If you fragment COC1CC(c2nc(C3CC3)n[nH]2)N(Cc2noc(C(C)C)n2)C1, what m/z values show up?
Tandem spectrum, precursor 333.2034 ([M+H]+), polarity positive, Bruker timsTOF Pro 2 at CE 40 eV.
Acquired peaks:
>30% at m/z 86.061, 122.072, 136.088, 160.088, 189.114, 221.141.
5-30% at m/z 80.050, 110.072, 112.077, 162.104, 192.114, 224.140.
CCS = 182.8
